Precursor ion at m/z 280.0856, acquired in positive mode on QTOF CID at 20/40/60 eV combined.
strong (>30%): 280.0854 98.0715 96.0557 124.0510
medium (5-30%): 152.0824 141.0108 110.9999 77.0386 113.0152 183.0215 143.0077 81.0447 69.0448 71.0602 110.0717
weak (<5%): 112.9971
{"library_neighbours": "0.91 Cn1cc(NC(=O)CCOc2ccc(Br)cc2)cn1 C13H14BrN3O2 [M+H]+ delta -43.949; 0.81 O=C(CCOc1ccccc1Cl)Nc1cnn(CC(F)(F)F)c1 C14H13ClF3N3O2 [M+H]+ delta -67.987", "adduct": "[M+H]+", "candidate_formulas": "C13H14ClN3O2 (+3.1 ppm), C19H9N3 (-4.7 ppm), C7H16ClF2N3O4 (-5.1 ppm), C14H9N5O2 (+9.7 ppm); 32 CHNOPSFCl formulas within 10 ppm", "formula": "C13H14ClN3O2", "fragments": "124.0510 C5H6N3O+, 98.0715 C4H8N3+, 96.0557 C4H6N3+", "smiles": "Cn1cc(NC(=O)CCOc2ccccc2Cl)cn1"}
